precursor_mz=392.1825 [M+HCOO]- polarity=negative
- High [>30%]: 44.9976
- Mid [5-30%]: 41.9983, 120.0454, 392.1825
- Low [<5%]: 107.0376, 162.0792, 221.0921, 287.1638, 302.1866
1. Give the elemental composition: C18H25N3O4
2. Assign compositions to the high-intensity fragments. 302.1866 C17H24N3O2-; 221.0921 C11H13N2O3-; 120.0454 C7H6NO-; 44.9976 CHO2-; 41.9983 CNO-
3. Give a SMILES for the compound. COc1ccc(N2CC(CNC(=O)NC3CCCCC3)OC2=O)cc1
4. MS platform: Orbitrap ID-X, MSn scans merged into one pseudo-MS2
5. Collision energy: NCE 15/20/40/60 merged
